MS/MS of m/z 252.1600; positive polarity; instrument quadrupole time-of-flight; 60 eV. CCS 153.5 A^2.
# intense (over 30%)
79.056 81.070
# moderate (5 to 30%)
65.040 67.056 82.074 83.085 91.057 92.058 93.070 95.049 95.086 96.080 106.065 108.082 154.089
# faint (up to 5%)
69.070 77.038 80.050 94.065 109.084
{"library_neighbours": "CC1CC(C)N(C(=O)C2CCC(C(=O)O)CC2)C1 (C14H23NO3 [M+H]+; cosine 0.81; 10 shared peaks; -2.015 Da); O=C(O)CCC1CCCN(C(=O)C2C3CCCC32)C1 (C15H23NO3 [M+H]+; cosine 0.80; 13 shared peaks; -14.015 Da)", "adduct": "[M+H-H2O]+", "candidate_formulas": "C14H23NO4 (+2.2 ppm), C12H25F2NOS (+3.0 ppm), C9H24ClN5O2 (+5.3 ppm); 11 CHNOPSFCl formulas within 10 ppm", "formula": "C14H23NO4", "smiles": "C1CCC(C(=O)O)CC1C(=O)NCC1(C)CCCO1"}
